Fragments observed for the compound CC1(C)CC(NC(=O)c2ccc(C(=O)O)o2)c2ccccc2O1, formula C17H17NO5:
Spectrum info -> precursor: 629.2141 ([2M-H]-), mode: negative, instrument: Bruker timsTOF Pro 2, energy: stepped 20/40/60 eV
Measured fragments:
109.017 [8]
110.025 [12]
186.056 [2]
214.051 [20]
242.120 [2]
270.115 [100]
314.105 [94]
Collision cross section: 253.1
